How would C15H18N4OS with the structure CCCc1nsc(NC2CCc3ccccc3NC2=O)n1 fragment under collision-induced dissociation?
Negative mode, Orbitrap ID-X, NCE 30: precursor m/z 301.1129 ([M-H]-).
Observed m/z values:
**+++ >30%** 200.082
**++ 5-30%** 112.981 142.044 [C5H8N3S-] 301.112 [C15H17N4OS-]
